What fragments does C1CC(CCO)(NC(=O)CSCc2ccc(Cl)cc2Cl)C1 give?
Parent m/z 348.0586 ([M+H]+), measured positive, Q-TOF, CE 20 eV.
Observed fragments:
strong [over 30%]	81.070 [C6H9+], 158.977 [C7H5Cl2+], 249.986 [C9H10Cl2NOS+]
medium [5 to 30%]	79.054 [C6H7+], 116.107 [C6H14NO+], 172.079 [C8H14NOS+], 330.048 [C15H18Cl2NOS+], 348.059 [C15H20Cl2NO2S+]
weak [up to 5%]	99.081 [C6H11O+], 204.964 [C8H7Cl2S+]
Collision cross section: 169.6
